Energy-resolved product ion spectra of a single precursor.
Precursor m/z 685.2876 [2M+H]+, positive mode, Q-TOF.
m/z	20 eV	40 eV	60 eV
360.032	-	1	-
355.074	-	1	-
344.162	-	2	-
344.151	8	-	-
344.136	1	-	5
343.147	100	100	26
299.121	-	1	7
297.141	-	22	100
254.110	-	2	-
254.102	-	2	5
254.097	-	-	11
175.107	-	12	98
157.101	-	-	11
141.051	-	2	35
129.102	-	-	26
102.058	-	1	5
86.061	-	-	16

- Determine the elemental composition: C16H20F2N2O4
- Report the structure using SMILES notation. c1(CCC(=O)N2CC(O)C(N(C)CC(=O)O)C2)cc(F)ccc1F
- Compound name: 2-{[(4R)-1-[3-(2,5-difluorophenyl)propanoyl]-4-hydroxypyrrolidin-3-yl](methyl)amino}acetic acid
